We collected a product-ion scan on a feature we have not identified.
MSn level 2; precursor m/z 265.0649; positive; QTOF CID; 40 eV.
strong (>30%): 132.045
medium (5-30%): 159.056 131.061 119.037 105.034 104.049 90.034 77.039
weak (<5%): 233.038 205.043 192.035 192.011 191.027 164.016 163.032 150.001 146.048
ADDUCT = [M+H]+
FORMULA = C12H12N2O3S
GROUPS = ester, methoxy, thioether, benzene ring, pyrimidine
SMILES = COC(=O)CSc1nc2ccccc2c(=O)n1C
NAME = methyl 2-[(3-methyl-4-oxo-3,4-dihydroquinazolin-2-yl)sulfanyl]acetate
